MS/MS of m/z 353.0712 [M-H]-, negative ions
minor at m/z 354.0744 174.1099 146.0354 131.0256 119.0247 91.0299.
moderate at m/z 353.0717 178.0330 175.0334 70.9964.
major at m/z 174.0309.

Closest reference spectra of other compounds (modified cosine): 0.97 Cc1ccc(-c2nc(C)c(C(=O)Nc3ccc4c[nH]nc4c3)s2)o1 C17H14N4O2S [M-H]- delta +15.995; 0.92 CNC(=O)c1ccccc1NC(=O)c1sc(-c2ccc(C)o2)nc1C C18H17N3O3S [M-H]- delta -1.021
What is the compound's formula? C17H14N4O3S
Total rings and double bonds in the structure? 13
Which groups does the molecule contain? amide; benzene ring; furan; imidazole; thiazole
What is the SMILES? Cc1ccc(-c2nc(C)c(C(=O)Nc3ccc4[nH]c(=O)[nH]c4c3)s2)o1
Which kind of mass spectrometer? Bruker timsTOF Pro 2
Which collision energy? 20/40/60 eV combined
Collision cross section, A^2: 192.2
